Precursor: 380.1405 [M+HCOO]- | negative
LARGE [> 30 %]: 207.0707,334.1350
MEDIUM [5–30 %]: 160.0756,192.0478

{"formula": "C15H21N5O2S", "fragments": "334.1350 C15H20N5O2S-; 207.0707 C9H11N4S-", "rdbe": "8", "smiles": "CSc1nc2nc(C)c(CC(=O)NCC3CCCO3)c(C)n2n1", "instrument": "Bruker timsTOF Pro 2", "collision_energy": "stepped 20/40/60 eV", "ccs": "194.7"}
